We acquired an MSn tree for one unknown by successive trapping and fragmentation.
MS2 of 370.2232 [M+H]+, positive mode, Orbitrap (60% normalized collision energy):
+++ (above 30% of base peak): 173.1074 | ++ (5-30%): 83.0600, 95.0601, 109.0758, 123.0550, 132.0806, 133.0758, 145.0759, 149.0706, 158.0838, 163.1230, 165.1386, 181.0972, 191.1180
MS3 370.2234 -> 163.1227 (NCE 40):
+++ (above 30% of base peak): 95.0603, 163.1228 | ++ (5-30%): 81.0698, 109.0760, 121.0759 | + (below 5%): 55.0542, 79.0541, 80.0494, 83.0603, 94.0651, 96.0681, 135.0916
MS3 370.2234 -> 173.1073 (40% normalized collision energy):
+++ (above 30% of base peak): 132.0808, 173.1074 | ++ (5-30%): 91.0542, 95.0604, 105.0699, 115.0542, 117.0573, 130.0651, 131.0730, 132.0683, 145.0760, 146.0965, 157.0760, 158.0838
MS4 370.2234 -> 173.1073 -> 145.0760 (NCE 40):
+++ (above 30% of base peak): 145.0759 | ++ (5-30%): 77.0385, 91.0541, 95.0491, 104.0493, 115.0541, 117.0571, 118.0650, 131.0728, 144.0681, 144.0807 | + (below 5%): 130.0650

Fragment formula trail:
C20H28N5O2+ -(C10H13N3O2)-> C10H15N2+
C20H28N5O2+ -(C9H15N3O2)-> C11H13N2+ -(C2H4)-> C9H9N2+
Question: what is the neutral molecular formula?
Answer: C20H27N5O2
Question: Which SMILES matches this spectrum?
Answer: Cn1cc(C(=O)Nc2ccc(N3CCOCC3)cn2)c(C2CCCCC2)n1
